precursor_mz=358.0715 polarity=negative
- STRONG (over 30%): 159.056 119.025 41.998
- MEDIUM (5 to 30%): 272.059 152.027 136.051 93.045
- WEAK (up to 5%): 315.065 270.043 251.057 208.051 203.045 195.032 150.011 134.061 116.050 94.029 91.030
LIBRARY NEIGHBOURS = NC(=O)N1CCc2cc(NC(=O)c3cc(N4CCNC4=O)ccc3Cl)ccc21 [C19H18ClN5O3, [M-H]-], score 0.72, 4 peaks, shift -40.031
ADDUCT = [M-H]-
NEUTRAL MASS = 359.0785
FORMULA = C16H14ClN5O3
PRECURSOR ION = C16H13ClN5O3-
SMILES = NC(=O)c1ccc(NC(=O)c2ccc(Cl)c(N3CCNC3=O)c2)cn1
INSTRUMENT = Orbitrap ID-X
COLLISION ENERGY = NCE 60%
